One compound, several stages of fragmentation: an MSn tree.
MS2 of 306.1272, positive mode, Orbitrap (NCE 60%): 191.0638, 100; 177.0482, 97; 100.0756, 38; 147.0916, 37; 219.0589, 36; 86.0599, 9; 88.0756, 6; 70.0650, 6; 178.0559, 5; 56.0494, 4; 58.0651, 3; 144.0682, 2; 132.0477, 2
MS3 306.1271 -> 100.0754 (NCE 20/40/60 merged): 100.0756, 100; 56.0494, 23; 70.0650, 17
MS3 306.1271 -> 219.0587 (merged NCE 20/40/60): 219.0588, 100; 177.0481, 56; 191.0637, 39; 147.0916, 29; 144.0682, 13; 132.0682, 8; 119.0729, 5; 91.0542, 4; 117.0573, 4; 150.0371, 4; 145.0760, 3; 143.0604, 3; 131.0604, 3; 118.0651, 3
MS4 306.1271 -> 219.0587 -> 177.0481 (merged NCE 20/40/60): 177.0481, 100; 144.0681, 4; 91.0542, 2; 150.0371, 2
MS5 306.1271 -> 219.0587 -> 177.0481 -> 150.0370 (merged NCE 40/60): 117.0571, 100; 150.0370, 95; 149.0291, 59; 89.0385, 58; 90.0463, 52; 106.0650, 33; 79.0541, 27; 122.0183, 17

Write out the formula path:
C15H20N3O2S+ -(C10H10N2OS)-> C5H10NO+
C15H20N3O2S+ -(C4H9NO)-> C11H11N2OS+ -(C2H2O)-> C9H9N2S+ -(CHN)-> C8H8NS+
ADDUCT	[M+H]+
FORMULA	C15H19N3O2S
SMILES	c1cc(C)c(C)c2nc(SCC(=O)N3CCOCC3)[nH]c12
